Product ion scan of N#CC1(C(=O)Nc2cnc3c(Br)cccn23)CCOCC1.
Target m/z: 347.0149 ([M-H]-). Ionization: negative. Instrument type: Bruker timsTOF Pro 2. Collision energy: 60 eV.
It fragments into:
78.918 | 22;
80.013 | 16;
80.050 | 6;
90.034 | 3;
108.045 | 100;
110.061 | 93
CCS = 181.9
